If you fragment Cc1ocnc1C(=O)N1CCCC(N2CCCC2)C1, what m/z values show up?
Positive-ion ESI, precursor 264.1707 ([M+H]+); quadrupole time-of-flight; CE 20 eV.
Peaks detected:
84.0818|2 [C5H10N+] 110.0246|13 [C5H4NO2+] 139.0510|9 [C6H7N2O2+] 193.0982|100 [C10H13N2O2+] 264.1710|94 [C14H22N3O2+]
